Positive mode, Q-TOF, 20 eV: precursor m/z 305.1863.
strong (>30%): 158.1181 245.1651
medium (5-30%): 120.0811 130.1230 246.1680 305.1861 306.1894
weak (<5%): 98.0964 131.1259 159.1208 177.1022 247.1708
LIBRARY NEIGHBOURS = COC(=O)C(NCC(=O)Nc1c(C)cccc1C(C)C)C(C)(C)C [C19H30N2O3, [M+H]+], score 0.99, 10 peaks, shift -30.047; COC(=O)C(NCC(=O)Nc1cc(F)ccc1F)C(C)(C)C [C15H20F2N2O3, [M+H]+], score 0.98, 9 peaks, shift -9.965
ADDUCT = [M+H]+
FORMULA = C17H24N2O3
PRECURSOR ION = C17H25N2O3+
GROUPS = ester, amide, methoxy, secondary amine, benzene ring
SMILES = COC(=O)C(NCC(=O)N1CCc2ccccc21)C(C)(C)C
